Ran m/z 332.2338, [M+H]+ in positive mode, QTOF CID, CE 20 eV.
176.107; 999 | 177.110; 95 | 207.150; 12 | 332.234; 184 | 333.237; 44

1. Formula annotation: C19H29N3O2
2. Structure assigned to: N,3-dimethyl-N-{[2-(morpholin-4-yl)phenyl]methyl}piperidine-3-carboxamide
3. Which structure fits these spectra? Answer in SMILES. N1CCCC(C)(C(=O)N(C)Cc2ccccc2N2CCOCC2)C1
